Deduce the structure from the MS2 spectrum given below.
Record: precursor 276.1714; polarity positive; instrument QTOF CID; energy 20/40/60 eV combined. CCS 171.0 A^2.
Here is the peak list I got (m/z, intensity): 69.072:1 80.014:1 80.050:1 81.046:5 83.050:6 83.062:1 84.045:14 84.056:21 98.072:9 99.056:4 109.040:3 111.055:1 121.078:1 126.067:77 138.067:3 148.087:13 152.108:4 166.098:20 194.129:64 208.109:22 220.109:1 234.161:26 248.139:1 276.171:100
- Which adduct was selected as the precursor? [M+H]+
- What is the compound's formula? C15H21N3O2
- Which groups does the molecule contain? lactam
- Connectivity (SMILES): O=C1CC(c2noc(C3CCC3)n2)CN1CC1CCC1
